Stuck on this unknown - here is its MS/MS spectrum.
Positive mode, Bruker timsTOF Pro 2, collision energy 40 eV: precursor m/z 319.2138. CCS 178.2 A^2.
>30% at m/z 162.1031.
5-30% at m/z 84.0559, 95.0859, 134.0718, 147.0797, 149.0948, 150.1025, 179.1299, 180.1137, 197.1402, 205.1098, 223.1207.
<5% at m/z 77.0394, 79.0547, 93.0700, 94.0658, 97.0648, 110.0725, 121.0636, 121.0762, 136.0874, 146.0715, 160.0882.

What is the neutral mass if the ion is [M+H]+? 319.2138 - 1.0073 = 318.2065 Da.
Note: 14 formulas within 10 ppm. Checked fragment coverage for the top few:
C15H31N2O3P -2.2 ppm, 89%
C16H31ClN2O2 -2.8 ppm, 85%
C17H26N4O2 +3.0 ppm, 100%
Selected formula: C17H26N4O2 (error +3.0 ppm, RDBE 7).
MS2 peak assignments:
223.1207 C10H15N4O2+, loss of C7H12
205.1098 C10H13N4O+, loss of C7H14O
197.1402 C9H17N4O+, loss of C8H10O
179.1299 C9H15N4+, loss of C8H12O2
162.1031 C9H12N3+, loss of C8H15NO2
149.0948 C10H13O+, loss of C7H14N4O
147.0797 C10H11O+, loss of C7H16N4O
95.0859 C7H11+, loss of C10H16N4O2
84.0559 C3H6N3+, loss of C14H21NO2
Structural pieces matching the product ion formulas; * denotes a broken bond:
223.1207 *C(=O)NCC1CC(c2nncn2C)CC1O
205.1098 *C(=O)NCC1CC(c2nncn2C)CC1*
197.1402 *NCC1CC(c2nncn2C)CC1O
179.1299 *NCC1CC(c2nncn2C)CC1*
Our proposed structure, Cn1cnnc1C1CC(O)C(CNC(=O)C(C2CC2)C2CC2)C1, matches the formula C17H26N4O2.
